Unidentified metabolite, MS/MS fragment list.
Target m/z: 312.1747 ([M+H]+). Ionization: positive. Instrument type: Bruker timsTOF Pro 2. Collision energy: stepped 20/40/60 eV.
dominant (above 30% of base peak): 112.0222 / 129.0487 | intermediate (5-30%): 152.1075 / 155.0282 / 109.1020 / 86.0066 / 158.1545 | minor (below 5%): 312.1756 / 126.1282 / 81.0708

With [M+H]+ as the ion type, we get M = 312.1747 - 1.0073 = 311.1674.
Searched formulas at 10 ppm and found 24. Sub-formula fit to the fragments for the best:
C12H26FN3O3S -1.5 ppm, 37%
C15H25N3O2S +2.2 ppm, 99%
C10H26ClN7S +4.9 ppm, 38%
C8H22FN9OS +7.1 ppm, 91%
C10H23F2N7S -9.5 ppm, 85%
Formula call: C15H25N3O2S | +2.2 ppm | RDBE 5
Product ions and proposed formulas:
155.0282 C6H7N2OS+, loss of C9H19NO
152.1075 C9H14NO+, loss of C6H12N2OS
129.0487 C5H9N2S+, loss of C10H17NO2
112.0222 C5H6NS+, loss of C10H20N2O2
109.1020 C8H13+, loss of C7H13N3O2S
Possible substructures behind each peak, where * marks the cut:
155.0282 *C(=O)NC(C)c1nccs1
152.1075 *CCC1(CNC(*)=O)CCCC1
129.0487 *NC(C)c1nccs1
112.0222 *C(C)c1nccs1
Structure: COCCC1(CNC(=O)NC(C)c2nccs2)CCCC1 (C15H25N3O2S).
Stereochemistry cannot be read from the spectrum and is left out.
